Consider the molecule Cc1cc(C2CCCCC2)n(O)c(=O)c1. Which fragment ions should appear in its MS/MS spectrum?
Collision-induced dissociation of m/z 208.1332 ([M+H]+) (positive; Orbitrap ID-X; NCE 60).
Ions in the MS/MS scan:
162.0911|382 148.0754|114 147.0676|141 136.0755|999 123.0676|169 120.0805|77 118.0649|132 117.0571|63 105.0696|70 96.0441|71 95.0489|118 94.0649|351 91.0540|207 82.0648|70 81.0696|206 80.0492|265 79.0539|306 67.0540|121 55.0540|824 53.0384|970
